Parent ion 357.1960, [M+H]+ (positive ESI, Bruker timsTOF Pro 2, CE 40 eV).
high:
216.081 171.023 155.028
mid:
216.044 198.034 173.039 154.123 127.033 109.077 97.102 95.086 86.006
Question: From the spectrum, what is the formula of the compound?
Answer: C16H28N4O3S
Question: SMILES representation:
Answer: Cc1nn(CC(=O)NCC2CCCCC2)c(C)c1S(=O)(=O)N(C)C
